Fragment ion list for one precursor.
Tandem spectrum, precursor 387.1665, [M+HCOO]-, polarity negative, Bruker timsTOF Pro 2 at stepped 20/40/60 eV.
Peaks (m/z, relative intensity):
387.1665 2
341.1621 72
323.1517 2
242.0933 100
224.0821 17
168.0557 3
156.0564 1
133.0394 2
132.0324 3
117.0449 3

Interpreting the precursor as [M+HCOO]- gives M = 387.1665 - 44.9982, i.e. 342.1683 Da.
Formula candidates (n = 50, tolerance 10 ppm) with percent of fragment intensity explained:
C18H22N4O3 -2.6 ppm, 100%
C11H22N10OS -4.6 ppm, 100%
C14H18N10O +5.2 ppm, 100%
C16H27N2O4P -7.4 ppm, 100%
C19H20F2N4 +7.9 ppm, 100%
Fragment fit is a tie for C18H22N4O3 and C14H18N10O. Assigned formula C18H22N4O3 (-2.6 ppm, RDBE 10).
My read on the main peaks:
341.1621 C18H21N4O3-, loss of formic acid from the adduct (CH2O2)
242.0933 C13H12N3O2-, loss of C6H11NO3
224.0821 C13H10N3O-, loss of C6H13NO4
168.0557 C10H6N3-, loss of C9H17NO5
The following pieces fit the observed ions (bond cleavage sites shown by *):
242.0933 *C1(O)CCCN(C(=O)c2ccc3cncn3c2)C1
224.0821 *C1(*)CCCN(C(=O)c2ccc3cncn3c2)C1
Verdict: 1-{imidazo[1,5-a]pyridine-6-carbonyl}-3-(pyrrolidine-1-carbonyl)piperidin-3-ol, formula C18H22N4O3, SMILES C1CN(C(=O)c2ccc3cncn3c2)CC(O)(C(=O)N2CCCC2)C1.
